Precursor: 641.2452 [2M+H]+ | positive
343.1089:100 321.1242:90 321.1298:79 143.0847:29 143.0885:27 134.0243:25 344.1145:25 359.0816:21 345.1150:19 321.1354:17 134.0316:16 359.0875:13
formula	C16H20N2O3S
fragments	143.0847 C11H11+
smiles	O=C(CN1CCCS1(=O)=O)NC1C2CCc3ccccc3C21
instrument	Bruker timsTOF Pro 2
collision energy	20/40/60 eV combined
ccs	239.4
